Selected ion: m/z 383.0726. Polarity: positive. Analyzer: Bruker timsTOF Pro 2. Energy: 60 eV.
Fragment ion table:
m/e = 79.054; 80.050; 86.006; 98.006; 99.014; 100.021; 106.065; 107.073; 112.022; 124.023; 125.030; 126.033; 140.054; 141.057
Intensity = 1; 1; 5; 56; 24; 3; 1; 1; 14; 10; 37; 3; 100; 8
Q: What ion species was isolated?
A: [M+H]+
Q: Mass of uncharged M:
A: 382.0657
Q: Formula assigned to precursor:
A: C16H19N2O5S2+
Q: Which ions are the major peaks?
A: 140.054 C7H10NS+, 125.030 C6H7NS+, 124.023 C6H6NS+, 112.022 C5H6NS+, 86.006 C3H4NS+
Q: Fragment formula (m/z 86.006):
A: C3H4NS+
Q: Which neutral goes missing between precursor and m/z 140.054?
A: C9H9NO5S
Q: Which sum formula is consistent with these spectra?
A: C16H18N2O5S2
Q: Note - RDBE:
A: 9
Q: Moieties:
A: carboxylic acid; sulfonamide; benzene ring; thiazole
Q: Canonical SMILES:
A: CCC(C)(NS(=O)(=O)c1ccc2c(c1)CC(C(=O)O)O2)c1nccs1
Q: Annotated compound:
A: 5-{[2-(1,3-thiazol-2-yl)butan-2-yl]sulfamoyl}-2,3-dihydro-1-benzofuran-2-carboxylic acid
